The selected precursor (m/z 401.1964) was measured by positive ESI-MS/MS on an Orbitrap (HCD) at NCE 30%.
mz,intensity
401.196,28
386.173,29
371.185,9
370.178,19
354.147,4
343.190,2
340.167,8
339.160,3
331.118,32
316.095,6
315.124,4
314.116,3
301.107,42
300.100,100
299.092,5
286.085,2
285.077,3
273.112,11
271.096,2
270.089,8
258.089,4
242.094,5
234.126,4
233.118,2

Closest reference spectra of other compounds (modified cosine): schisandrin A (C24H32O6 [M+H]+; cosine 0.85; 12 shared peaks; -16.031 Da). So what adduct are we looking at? [M+H]+. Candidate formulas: C23H28O6 (+1.3 ppm), C22H23F3N4 (+4.1 ppm), C17H30F2O8 (-4.4 ppm), C18H30Cl2N6 (-4.4 ppm); 52 CHNOPSFCl formulas within 5 ppm. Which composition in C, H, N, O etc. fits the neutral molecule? C23H28O6. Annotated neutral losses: CH3 (a methyl radical) to 386.173. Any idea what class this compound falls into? Phenylpropanoids and polyketides > Tannins > Hydrolyzable tannins. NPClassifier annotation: Shikimates and Phenylpropanoids > Lignans > Dibenzocyclooctadienes lignans. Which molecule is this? Schisandrin B. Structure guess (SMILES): COc1cc2c(c(OC)c1OC)-c1c(cc3c(c1OC)OCO3)CC(C)C(C)C2. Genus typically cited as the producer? Schisandra.
